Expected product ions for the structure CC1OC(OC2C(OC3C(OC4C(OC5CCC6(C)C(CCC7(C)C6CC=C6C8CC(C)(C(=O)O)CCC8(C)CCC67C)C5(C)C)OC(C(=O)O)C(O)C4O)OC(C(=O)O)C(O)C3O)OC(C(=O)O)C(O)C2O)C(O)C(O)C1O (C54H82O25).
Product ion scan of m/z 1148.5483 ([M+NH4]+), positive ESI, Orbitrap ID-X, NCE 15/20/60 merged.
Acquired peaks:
>30%: 141.0182, 177.0396, 335.0609, 353.0713 | 5-30%: 71.0125 [C3H3O2+], 85.0282 [C4H5O2+], 95.0125 [C5H3O2+], 95.0852, 97.0282 [C5H5O2+], 111.0439 [C6H7O2+], 159.0289, 261.0607 [C10H13O8+], 287.0763 [C12H15O8+], 305.0872 [C12H17O9+], 317.0505, 439.3573 [C30H47O2+]
